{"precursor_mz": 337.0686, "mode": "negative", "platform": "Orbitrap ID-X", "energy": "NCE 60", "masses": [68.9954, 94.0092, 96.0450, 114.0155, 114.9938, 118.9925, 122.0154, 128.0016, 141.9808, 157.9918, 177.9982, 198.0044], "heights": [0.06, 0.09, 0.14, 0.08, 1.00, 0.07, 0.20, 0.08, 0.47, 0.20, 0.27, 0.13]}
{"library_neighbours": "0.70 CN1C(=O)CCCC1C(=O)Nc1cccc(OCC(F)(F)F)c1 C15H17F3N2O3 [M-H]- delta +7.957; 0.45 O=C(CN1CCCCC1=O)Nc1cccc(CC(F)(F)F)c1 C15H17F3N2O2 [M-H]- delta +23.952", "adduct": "[M-H]-", "candidate_formulas": "C12H14ClF3N4O2 (+0.4 ppm), C11H14F3N4O3P (+0.9 ppm), C17H17Cl2FN2 (+1.8 ppm), C17H19ClO3S (+4.5 ppm); 54 CHNOPSFCl formulas within 5 ppm", "formula": "C12H14ClF3N4O2", "fragments": "177.9982 C5H3ClF2N3-, 141.9808 C4HClN3O-, 96.0450 C5H6NO-", "smiles": "O=C(CC1CCCC(=O)N1)Nc1nn(CC(F)(F)F)cc1Cl"}
